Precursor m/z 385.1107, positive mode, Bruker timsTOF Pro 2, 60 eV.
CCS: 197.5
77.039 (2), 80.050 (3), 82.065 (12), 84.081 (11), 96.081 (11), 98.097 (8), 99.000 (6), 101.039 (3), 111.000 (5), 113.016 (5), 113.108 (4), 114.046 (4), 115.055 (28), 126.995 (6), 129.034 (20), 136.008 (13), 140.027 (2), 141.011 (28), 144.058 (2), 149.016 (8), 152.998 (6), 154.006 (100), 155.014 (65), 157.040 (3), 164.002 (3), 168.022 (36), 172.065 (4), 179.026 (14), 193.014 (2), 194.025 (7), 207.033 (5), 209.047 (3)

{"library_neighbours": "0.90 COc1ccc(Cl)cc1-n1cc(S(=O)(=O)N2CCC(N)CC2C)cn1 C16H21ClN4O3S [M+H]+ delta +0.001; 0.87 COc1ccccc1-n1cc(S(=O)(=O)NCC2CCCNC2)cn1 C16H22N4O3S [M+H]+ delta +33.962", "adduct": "[M+H]+", "formula": "C16H21ClN4O3S", "fragments": "168.022 C6H6N3OS+, 154.006 C5H4N3OS+, 141.011 C7H6ClO+", "name": "1-(5-chloro-2-methoxyphenyl)-N-[(piperidin-3-yl)methyl]-1H-pyrazole-4-sulfonamide", "smiles": "COc1ccc(Cl)cc1-n1cc(S(=O)(=O)NCC2CCCNC2)cn1"}
